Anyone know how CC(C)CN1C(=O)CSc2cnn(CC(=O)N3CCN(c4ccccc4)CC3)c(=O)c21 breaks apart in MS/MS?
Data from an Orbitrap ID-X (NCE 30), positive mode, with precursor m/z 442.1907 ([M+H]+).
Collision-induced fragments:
| m/z | rel. int. |
|---|---|
| 280.075 | 100 |
| 252.080 | 29 |
| 270.090 | 16 |
| 163.123 | 12 |
| 135.104 | 5 |
| 134.096 | 3 |
